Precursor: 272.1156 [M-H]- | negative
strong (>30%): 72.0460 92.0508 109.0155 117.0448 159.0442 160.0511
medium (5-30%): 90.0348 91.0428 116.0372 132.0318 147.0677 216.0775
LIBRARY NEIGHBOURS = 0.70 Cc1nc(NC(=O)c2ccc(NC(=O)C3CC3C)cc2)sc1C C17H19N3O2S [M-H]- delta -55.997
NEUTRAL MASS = 273.1226
FORMULA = C13H15N5O2
SMILES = C(=O)(CC)Nc1cccc(C(=O)Nc2ncnn2C)c1
INSTRUMENT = Bruker timsTOF Pro 2
COLLISION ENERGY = 60 eV
CCS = 169.8
